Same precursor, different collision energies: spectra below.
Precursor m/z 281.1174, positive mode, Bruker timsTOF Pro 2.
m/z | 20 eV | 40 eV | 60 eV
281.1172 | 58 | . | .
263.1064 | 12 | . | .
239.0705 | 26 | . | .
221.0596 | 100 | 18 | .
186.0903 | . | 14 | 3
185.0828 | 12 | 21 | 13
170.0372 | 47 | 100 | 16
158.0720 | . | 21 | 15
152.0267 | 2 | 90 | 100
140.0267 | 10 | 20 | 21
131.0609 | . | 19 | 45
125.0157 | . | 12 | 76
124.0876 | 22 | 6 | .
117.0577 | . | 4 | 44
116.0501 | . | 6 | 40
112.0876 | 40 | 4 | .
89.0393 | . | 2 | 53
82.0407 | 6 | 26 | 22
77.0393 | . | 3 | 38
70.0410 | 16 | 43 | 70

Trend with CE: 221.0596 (C10H10ClN4+) dominant early, 152.0267 (C8H7ClN+) dominant late.
Adduct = [M+H]+
Formula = C13H17ClN4O
Smiles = CC(C)n1ncnc1CNc1cccc(CO)c1Cl
Name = [2-chloro-3-({[1-(propan-2-yl)-1H-1,2,4-triazol-5-yl]methyl}amino)phenyl]methanol
